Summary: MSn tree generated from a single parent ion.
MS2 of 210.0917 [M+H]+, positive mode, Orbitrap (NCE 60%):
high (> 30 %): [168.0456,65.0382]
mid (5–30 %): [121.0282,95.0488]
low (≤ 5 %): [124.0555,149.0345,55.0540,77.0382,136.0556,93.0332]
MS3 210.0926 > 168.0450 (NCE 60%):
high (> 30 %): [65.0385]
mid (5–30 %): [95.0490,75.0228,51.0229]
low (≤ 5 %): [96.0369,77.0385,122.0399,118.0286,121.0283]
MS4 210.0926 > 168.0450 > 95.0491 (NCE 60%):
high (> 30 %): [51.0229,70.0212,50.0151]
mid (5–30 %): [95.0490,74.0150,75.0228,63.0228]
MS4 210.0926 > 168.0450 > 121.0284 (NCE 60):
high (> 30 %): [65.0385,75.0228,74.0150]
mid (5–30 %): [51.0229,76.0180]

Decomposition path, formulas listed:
C11H13FNO2+ -(C3H6)-> C8H7FNO2+ -(C2FNO)-> C6H7O+
C11H13FNO2+ -(C3H6)-> C8H7FNO2+ -(CH2FN)-> C7H5O2+
1. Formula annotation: C11H12FNO2
2. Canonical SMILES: O=C(O)c1ccc(N2CCCC2)c(F)c1
3. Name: 3-fluoro-4-pyrrolidinobenzoic acid
